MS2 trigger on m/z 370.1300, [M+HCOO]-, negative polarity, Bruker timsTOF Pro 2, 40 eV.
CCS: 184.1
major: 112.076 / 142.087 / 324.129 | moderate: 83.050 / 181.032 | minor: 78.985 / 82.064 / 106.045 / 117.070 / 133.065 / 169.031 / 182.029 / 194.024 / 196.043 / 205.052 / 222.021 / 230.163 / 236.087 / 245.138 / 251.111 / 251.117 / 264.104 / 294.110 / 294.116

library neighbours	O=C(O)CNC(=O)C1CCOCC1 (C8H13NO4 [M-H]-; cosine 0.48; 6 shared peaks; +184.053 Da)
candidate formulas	C12H19N7O2S (-0.9 ppm), C14H22F3NO2S (-1.7 ppm), C16H23NO4S (-9.2 ppm), C7H16F5N7O2 (+9.9 ppm); 46 CHNOPSFCl formulas within 10 ppm
formula	C16H23NO4S
fragments	196.043 C9H10NO2S-; 181.032 C9H9O2S-; 142.087 C7H12NO2-; 112.076 C6H10NO-; 83.050 C5H7O-; 78.985 CH3O2S-
groups	amide; sulfone; benzene ring
smiles	Cc1ccc(CNC(=O)C2(C(C)C)COC2)cc1S(C)(=O)=O
